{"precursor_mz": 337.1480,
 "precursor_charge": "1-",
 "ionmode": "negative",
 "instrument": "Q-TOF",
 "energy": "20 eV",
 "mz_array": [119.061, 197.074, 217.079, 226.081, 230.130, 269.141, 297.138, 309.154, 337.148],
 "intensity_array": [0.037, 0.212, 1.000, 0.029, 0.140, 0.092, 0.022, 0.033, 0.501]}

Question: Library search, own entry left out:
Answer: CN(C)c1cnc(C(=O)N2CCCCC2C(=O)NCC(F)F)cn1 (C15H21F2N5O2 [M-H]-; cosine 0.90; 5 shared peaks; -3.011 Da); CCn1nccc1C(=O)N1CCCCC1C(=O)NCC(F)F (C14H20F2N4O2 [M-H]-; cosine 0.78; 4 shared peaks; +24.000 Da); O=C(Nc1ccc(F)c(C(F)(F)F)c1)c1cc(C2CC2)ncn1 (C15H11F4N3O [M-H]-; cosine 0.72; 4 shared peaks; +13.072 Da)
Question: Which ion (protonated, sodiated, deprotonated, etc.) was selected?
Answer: [M-H]-
Question: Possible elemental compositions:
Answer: C16H20F2N4O2 (-0.5 ppm), C16H28F2OS2 (+0.9 ppm), C13H27ClN4O2S (+2.8 ppm), C19H19FN4O (+2.9 ppm); 47 CHNOPSFCl formulas within 10 ppm
Question: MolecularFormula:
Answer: C16H20F2N4O2
Question: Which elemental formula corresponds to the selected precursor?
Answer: C16H19F2N4O2-
Question: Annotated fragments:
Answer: 269.141 C15H17N4O-, 230.130 C13H16N3O-, 217.079 C9H11F2N2O2-, 197.074 C9H10FN2O2-, 119.061 C7H7N2-
Question: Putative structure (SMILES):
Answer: O=C(NCC(F)F)C1CCCCN1C(=O)c1ccnc(C2CC2)n1
